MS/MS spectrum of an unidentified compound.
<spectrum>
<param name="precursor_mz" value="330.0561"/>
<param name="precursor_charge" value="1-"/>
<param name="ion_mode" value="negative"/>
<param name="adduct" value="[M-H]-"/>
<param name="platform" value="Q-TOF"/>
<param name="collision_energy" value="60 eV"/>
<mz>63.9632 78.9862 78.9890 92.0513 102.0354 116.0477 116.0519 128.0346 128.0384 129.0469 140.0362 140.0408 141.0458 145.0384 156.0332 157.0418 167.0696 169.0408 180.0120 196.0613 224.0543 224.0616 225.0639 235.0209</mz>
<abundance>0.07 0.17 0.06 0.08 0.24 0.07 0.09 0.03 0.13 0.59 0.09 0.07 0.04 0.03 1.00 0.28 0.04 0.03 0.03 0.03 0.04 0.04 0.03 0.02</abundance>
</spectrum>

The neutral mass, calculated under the [M-H]- assumption, is 330.0561 + 1.0073 = 331.0634 Da.
Within 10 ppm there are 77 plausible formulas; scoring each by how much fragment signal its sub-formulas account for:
C12H14FN3O5S -1.3 ppm, 100%
C15H13N3O4S +2.1 ppm, 98%
C11H17F3NO3PS +4.5 ppm, 99%
Result: C15H13N3O4S (+2.1 ppm, RDBE 11). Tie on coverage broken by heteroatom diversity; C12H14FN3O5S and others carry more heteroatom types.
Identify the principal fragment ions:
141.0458 C9H5N2-, loss of C6H7NO4S
78.9862 CH3O2S-, loss of C14H9N3O2
63.9632 O2S-, loss of C15H12N3O2
Structure: CS(=O)(=O)c1ccccc1-n1cc(NC(=O)c2ccco2)cn1 (C15H13N3O4S).
